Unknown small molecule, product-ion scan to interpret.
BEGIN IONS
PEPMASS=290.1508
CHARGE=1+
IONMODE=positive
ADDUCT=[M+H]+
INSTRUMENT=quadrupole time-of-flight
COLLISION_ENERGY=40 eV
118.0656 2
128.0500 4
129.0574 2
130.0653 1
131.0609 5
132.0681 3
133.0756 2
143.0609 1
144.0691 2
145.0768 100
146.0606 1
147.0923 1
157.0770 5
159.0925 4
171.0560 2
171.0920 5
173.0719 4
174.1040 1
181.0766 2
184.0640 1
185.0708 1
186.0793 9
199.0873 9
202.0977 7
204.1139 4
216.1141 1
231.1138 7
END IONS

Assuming [M+H]+, subtracting the adduct gives 290.1508 - 1.0073 = 289.1435 Da for the neutral.
Formula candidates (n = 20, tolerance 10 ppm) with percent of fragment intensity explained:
C15H19N3O3 +3.1 ppm, 95%
C13H16FN7 -5.5 ppm, 72%
C8H16FN9O2 +8.4 ppm, 93%
Fragment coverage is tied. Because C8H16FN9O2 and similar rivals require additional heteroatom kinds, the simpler C15H19N3O3 is chosen (+3.1 ppm; RDBE 8).
Major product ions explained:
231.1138 C13H15N2O2+, loss of C2H5NO
202.0977 C11H12N3O+, loss of C4H8O2
199.0873 C12H11N2O+, loss of C3H9NO2
186.0793 C11H10N2O+, loss of C4H10NO2
171.0920 C11H11N2+, loss of C4H9NO3
145.0768 C9H9N2+, loss of C6H11NO3
131.0609 C8H7N2+, loss of C7H13NO3
This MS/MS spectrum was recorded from CNC(=O)Cn1ccc2ccc(NC(=O)CCOC)cc21, which has the formula C15H19N3O3.
